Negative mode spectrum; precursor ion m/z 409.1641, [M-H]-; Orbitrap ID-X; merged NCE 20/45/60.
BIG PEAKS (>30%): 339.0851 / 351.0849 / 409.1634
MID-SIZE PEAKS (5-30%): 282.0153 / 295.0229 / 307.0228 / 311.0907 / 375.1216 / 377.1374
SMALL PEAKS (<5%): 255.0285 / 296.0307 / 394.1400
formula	C24H26O6
name	Cratoxyarborenone E
smiles	COc1c(O)cc2c(=O)c3c(O)cc(O)c(CC=C(C)C)c3oc2c1CC=C(C)C
main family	Hypericaceae
